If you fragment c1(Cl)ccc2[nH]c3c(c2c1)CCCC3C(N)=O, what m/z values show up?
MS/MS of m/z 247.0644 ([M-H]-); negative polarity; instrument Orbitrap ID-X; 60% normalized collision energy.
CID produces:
++ [5-30%] at m/z 176.0273 [C10H7ClN-]	204.0586 [C12H11ClN-].
+++ [>30%] at m/z 41.9982 [CNO-].
